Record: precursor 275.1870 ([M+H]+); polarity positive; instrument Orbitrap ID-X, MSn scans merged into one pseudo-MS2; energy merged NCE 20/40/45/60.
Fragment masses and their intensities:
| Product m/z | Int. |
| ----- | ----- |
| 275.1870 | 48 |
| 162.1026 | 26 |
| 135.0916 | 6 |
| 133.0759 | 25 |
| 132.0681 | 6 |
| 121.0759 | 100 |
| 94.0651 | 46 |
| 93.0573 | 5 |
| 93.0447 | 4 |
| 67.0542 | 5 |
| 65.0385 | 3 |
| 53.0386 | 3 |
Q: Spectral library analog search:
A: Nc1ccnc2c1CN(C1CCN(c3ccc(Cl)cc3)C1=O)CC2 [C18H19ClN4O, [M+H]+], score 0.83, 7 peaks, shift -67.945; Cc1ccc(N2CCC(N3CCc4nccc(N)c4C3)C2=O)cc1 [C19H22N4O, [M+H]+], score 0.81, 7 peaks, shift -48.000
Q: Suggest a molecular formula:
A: C15H22N4O
Q: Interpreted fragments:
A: 162.1026 C9H12N3+, 133.0759 C8H9N2+, 132.0681 C8H8N2+, 121.0759 C7H9N2+, 94.0651 C6H8N+
Q: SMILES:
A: Nc1ccnc2c1CN(CC(=O)NCC1CCC1)CC2
